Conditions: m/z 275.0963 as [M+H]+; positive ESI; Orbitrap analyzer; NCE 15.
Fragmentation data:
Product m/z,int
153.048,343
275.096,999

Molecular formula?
C13H14N4OS
Identify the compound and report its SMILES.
n1ccc(C(=O)NC2CCc3nc(N)sc3C2)cc1
